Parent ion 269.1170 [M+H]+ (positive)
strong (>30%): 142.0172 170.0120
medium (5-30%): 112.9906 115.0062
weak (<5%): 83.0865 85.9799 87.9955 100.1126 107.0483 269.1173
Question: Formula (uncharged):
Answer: C12H17ClN4O
Question: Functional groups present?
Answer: amide, pyrimidine, aryl chloride
Question: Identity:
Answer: 2-[(5-chloropyrimidin-2-yl)amino]-N-cyclohexylacetamide
Question: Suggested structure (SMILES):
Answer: O=C(CNc1ncc(Cl)cn1)NC1CCCCC1
Question: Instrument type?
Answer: Bruker timsTOF Pro 2
Question: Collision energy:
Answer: 20/40/60 eV combined
Question: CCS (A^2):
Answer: 166.1
